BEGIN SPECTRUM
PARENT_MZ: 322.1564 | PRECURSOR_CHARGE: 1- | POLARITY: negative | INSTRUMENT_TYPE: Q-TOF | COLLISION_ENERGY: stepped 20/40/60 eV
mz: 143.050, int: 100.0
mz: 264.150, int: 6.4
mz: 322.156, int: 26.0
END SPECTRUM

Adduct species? [M-H]-. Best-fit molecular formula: C19H21N3O2. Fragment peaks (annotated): 264.150 C17H18N3-, 143.050 C10H7O-. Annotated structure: C(C(C)C)n1nccc1NC(=O)COc1cccc2ccccc12. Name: N-[1-(2-methylpropyl)-1H-pyrazol-5-yl]-2-(naphthalen-1-yloxy)acetamide.
